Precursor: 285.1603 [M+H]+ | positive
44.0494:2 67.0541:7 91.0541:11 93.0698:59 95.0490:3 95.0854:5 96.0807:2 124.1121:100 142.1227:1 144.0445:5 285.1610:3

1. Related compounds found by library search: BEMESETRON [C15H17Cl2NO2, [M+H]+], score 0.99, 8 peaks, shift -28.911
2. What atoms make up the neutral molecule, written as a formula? C17H20N2O2
3. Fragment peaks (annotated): 144.0445 C9H6NO+, 124.1121 C8H14N+, 93.0698 C7H9+, 91.0541 C7H7+, 67.0541 C5H7+
4. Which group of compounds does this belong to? Organoheterocyclic compounds > Indoles and derivatives > Indolecarboxylic acids and derivatives
5. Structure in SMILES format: CN1C2CCC1CC(OC(=O)c1c[nH]c3ccccc13)C2
6. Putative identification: tropisetron
7. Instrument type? Orbitrap ID-X
8. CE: 45% (normalized)
